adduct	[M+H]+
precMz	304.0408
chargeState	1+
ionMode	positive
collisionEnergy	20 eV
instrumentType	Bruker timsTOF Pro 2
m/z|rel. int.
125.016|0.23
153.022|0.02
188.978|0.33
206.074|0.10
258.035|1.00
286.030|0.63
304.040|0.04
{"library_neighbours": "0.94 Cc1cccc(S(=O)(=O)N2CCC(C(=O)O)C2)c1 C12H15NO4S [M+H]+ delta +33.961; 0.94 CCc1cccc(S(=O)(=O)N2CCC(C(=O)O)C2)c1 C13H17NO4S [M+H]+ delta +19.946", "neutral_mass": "303.0332", "formula": "C12H14ClNO4S", "fragments": "286.030 C12H13ClNO3S+, 258.035 C11H13ClNO2S+, 188.978 C7H6ClO2S+, 125.016 C7H6Cl+", "diagnostic_ions": "125.016 = chlorobenzyl", "rdbe": "6", "smiles": "Cc1c(Cl)cccc1S(=O)(=O)N1CCC(C(=O)O)C1"}
